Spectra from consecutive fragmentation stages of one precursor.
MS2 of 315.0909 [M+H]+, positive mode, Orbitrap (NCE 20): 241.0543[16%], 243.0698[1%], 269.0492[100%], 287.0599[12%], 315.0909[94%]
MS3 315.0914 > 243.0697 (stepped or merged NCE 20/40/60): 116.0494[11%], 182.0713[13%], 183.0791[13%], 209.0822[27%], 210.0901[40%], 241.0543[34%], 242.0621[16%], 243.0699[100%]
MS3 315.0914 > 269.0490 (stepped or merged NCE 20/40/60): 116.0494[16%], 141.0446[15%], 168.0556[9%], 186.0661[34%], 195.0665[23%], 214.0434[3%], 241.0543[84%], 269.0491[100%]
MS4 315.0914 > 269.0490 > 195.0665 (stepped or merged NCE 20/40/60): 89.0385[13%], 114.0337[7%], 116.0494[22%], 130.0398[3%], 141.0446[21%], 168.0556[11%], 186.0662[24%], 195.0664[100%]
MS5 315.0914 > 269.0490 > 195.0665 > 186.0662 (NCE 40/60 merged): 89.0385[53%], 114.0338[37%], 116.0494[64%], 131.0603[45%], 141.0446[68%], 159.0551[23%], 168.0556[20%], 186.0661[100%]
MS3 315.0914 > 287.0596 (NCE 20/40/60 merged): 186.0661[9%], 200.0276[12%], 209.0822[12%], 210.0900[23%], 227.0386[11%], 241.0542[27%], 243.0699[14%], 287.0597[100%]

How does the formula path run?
C15H15N4O2S+ -(C3H4O2)-> C12H11N4S+
C15H15N4O2S+ -(C2H6O)-> C13H9N4OS+ -(C2H2OS)-> C11H7N4+
C15H15N4O2S+ -(C2H4)-> C13H11N4O2S+
1. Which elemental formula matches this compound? C15H14N4O2S
2. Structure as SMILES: c1(-n2ncc3c(SCC(=O)OCC)ncnc32)ccccc1
3. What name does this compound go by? ethyl 2-({1-phenyl-1H-pyrazolo[3,4-d]pyrimidin-4-yl}sulfanyl)acetate
